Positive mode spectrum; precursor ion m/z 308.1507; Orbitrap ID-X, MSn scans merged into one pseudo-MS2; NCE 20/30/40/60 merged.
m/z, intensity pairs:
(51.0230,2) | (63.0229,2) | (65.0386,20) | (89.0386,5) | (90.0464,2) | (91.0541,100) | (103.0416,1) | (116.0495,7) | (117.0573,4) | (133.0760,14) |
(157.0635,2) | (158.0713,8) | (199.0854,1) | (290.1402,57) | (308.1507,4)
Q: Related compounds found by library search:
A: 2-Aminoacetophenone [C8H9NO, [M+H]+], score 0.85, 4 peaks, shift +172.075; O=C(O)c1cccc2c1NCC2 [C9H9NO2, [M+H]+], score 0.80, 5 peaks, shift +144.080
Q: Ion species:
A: [M+H]+
Q: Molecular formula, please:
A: C17H17N5O
Q: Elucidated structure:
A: Nc1nc(NCc2ccccc2)nc(-c2ccccc2CO)n1
Q: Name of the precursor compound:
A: Ogerin
